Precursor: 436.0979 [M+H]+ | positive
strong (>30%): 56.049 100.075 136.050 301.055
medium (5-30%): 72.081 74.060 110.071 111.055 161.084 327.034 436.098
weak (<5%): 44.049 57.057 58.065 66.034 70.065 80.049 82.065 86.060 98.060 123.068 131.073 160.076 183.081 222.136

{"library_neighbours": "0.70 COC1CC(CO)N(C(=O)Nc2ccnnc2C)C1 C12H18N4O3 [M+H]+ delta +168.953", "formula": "C18H22BrN5O3", "fragments": "327.034 C13H16BrN2O3+; 301.055 C12H18BrN2O2+; 136.050 C6H6N3O+; 110.071 C5H8N3+; 100.075 C5H10NO+; 74.060 C3H8NO+; 72.081 C4H10N+; 56.049 C3H6N+", "class": "Benzenoids > Benzene and substituted derivatives > N-phenylureas", "smiles": "Cc1cnc(NC(=O)Nc2cc(Br)c(C)cc2OCC2CNCCO2)cn1", "name": "Rabusertib", "instrument": "Orbitrap ID-X", "collision_energy": "NCE 15/20/60 merged"}
